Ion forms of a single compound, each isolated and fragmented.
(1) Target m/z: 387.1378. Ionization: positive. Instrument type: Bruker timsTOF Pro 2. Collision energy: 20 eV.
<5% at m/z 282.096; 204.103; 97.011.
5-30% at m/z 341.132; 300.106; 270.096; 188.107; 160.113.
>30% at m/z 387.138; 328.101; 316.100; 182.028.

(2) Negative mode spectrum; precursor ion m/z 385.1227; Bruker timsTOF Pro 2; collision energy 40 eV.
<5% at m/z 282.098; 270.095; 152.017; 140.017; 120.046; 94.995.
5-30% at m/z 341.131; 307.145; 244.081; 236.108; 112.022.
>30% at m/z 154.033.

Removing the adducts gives 386.1305 from 387.1378 as [M+H]+, 386.1300 from 385.1227 as [M-H]-.
Formula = C20H22N2O4S
Fragments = from the [M+H]+ precursor, 341.132 C19H21N2O2S+, 328.101 C18H18NO3S+, 316.100 C17H18NO3S+, 270.096 C16H16NOS+, 182.028 C8H8NO2S+
Smiles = CC(=O)NCc1ccc(C(=O)N2CCC(C(=O)O)(c3ccccc3)CC2)s1
